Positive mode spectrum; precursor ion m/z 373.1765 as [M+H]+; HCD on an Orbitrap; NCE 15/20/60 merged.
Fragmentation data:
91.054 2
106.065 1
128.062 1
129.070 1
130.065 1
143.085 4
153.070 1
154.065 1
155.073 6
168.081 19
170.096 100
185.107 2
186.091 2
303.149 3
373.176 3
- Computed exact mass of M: 372.1699
- State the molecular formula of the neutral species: C21H20N6O
- RDBE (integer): 15
- Moieties: amide; benzene ring; indole
- Can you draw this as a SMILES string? O=C(NC1CCCc2c1[nH]c1ccccc21)C(c1ccccc1)n1cnnn1
